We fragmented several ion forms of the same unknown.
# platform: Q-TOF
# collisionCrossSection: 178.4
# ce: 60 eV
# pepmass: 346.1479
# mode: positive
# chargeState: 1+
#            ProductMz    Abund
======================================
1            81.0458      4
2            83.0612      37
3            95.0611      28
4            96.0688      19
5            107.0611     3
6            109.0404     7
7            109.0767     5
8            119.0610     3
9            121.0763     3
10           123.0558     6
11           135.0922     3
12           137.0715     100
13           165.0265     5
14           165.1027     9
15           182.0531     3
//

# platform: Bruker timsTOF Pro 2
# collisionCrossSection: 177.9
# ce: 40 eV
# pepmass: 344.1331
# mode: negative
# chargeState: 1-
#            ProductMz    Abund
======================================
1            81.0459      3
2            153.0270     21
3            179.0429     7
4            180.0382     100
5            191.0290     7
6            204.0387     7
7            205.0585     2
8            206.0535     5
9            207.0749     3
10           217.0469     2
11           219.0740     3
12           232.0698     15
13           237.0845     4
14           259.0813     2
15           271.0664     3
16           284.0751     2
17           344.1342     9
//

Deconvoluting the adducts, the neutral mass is 345.1406 from 346.1479 as [M+H]+, 345.1404 from 344.1331 as [M-H]-.
Formula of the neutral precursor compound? C17H17F2N5O. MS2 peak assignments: from the [M-H]- precursor, 232.0698 C12H8F2N3-; 206.0535 C10H6F2N3-; 204.0387 C10H4F2N3-; 180.0382 C8H4F2N3-; 179.0429 C9H5F2N2-. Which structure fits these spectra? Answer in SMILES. Cn1ccnc1C1OCCCC1Nc1ncnc2cc(F)c(F)cc12.
